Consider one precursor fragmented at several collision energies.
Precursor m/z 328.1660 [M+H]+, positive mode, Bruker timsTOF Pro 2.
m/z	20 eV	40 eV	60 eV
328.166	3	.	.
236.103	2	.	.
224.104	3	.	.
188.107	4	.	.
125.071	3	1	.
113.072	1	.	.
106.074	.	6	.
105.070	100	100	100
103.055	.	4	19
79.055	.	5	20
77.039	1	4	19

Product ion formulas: 105.070 C8H9+, 103.055 C8H7+, 79.055 C6H7+, 77.039 C6H5+. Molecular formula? C18H21N3O3. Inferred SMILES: Cc1ccc(CN2C(=O)CCC2C(=O)NCc2cc(C)on2)cc1.
